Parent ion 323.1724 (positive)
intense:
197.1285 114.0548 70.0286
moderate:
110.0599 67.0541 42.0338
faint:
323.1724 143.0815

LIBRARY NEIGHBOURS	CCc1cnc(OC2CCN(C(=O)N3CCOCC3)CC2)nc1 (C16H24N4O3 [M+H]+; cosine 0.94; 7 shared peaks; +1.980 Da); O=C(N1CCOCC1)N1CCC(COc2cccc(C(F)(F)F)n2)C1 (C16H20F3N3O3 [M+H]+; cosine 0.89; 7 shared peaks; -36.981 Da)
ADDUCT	[M+H]+
CANDIDATE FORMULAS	C14H27ClN2O4 (-2.5 ppm), C15H22N4O4 (+3.2 ppm), C13H19FN8O (-4.5 ppm); 12 CHNOPSFCl formulas within 5 ppm
FORMULA	C15H22N4O4
FRAGMENTS	197.1285 C10H17N2O2+, 114.0548 C5H8NO2+, 70.0286 C3H4NO+
SMILES	COc1cncc(OC2CCCN(C(=O)N3CCOCC3)C2)n1
INSTRUMENT	Orbitrap ID-X, MSn scans merged into one pseudo-MS2
COLLISION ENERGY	NCE 15/20/40/60 merged
